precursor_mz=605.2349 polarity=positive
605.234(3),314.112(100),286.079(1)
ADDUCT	[2M+Na]+
FORMULA	C14H17N3O4
FRAGMENTS	314.112 C14H17N3NaO4+
NAME	ethyl 3-(5-ethylfuran-2-amido)-1-methyl-1H-pyrazole-4-carboxylate
SMILES	CCOC(=O)c1cn(C)nc1NC(=O)c1ccc(CC)o1
INSTRUMENT	Bruker timsTOF Pro 2
COLLISION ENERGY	stepped 20/40/60 eV
CCS	258.5
